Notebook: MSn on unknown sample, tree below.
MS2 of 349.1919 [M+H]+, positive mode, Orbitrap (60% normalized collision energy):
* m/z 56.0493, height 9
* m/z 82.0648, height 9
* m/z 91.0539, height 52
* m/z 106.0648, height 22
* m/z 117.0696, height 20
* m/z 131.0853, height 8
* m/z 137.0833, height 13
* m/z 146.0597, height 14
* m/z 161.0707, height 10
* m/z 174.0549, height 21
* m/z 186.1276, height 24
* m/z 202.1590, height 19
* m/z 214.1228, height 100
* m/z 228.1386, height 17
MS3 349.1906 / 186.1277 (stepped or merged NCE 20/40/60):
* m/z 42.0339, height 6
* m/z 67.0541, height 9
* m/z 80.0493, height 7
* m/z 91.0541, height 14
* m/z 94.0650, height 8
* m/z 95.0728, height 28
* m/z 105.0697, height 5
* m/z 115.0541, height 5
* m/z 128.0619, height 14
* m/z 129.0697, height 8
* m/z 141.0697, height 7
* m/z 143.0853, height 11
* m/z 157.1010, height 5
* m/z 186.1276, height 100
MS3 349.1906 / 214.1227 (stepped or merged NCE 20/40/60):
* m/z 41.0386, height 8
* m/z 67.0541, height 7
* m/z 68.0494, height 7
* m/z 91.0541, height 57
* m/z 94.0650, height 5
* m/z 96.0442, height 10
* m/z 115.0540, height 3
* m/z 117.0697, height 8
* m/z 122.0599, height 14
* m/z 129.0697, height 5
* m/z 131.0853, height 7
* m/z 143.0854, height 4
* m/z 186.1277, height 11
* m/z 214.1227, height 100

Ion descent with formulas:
C22H25N2O2+, minus C9H9NO2 gives C13H16N+
C22H25N2O2+, minus C8H9NO gives C14H16NO+
1. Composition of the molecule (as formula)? C22H24N2O2
2. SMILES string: O=C1CC(N2CCC(Cc3ccccc3)CC2)C(=O)N1c1ccccc1
3. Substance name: 3-(4-benzylpiperidin-1-yl)-1-phenylpyrrolidine-2,5-dione
